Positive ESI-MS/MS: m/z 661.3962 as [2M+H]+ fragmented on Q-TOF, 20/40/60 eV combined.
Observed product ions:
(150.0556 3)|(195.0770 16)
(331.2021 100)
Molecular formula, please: C19H26N2O3. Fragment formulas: 331.2021 C19H27N2O3+; 195.0770 C9H11N2O3+. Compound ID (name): 4-(carbamoylmethoxy)-N-(decahydronaphthalen-2-yl)benzamide. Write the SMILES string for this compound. NC(=O)COc1ccc(C(=O)NC2CCC3CCCCC3C2)cc1.
